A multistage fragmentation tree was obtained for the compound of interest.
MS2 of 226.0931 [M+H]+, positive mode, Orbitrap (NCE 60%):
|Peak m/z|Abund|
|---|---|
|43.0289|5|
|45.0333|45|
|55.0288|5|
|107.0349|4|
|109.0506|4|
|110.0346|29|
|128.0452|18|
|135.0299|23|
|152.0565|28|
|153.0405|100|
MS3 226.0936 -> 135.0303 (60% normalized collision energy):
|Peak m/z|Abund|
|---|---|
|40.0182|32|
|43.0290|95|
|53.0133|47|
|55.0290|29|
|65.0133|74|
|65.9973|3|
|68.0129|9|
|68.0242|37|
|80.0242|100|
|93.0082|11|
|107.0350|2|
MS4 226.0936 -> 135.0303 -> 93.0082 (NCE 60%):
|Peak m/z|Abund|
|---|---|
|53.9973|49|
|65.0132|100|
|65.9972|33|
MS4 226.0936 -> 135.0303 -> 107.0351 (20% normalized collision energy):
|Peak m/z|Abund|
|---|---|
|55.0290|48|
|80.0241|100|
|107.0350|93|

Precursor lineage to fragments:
C8H12N5O3+ -(C3H9NO2)-> C5H3N4O+ -(CH2N2)-> C4HN2O+
C8H12N5O3+ -(C3H9NO2)-> C5H3N4O+ -(CO)-> C4H3N4+
- Deduce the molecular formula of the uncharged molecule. C8H11N5O3
- Classification: Imidazopyrimidines / Purines and purine derivatives
- Natural-product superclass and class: Alkaloids > Pseudoalkaloids > pteridine alkaloids
- Structure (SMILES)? Nc1nc(=O)c2ncn(COCCO)c2[nH]1
- Best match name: acyclovir
- Has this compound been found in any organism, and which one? Epicoccum nigrum
